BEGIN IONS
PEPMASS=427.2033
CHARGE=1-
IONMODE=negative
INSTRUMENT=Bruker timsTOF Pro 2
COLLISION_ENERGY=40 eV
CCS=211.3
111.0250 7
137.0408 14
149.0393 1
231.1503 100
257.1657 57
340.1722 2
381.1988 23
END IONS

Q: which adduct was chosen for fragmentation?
[M+HCOO]-
How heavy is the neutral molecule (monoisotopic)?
382.2057
Candidate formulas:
C23H27FN2O2 (-1.5 ppm), C26H26N2O (+1.5 ppm), C12H31N8O2PS (+5.9 ppm); 54 CHNOPSFCl formulas within 10 ppm
Which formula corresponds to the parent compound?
C23H27FN2O2
Rings/DBs:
11
Substructure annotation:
amide; tertiary amine; benzene ring; piperidine; aryl fluoride
Give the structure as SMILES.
CC1(C(=O)NC2COc3ccc(F)cc3C2)CCN(Cc2ccccc2)CC1
Q: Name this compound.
1-benzyl-N-(6-fluoro-3,4-dihydro-2H-1-benzopyran-3-yl)-4-methylpiperidine-4-carboxamide
